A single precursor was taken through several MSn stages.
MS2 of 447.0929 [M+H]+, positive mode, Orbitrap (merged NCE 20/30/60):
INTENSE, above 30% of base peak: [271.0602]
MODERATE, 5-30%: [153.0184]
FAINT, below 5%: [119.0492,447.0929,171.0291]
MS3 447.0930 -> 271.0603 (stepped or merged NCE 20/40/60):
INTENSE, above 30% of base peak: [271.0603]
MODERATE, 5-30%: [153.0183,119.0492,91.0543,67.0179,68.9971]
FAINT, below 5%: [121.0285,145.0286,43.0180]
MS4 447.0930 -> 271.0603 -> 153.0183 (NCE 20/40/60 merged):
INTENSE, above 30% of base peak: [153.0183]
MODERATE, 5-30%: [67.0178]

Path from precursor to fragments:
C21H19O11+ -(C6H8O6)-> C15H11O5+
1. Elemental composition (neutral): C21H18O11
2. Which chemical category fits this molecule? Flavonoid glycosides
3. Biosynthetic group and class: Shikimates and Phenylpropanoids; Flavonoids
4. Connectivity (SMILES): O=C(O)C1OC(Oc2cc(O)c3c(=O)cc(-c4ccc(O)cc4)oc3c2)C(O)C(O)C1O
5. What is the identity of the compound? apigenin-7-O-glucuronide
6. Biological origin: Tanacetum parthenium, Scutellaria baicalensis, Scutellaria albida, Salvia fruticosa and others
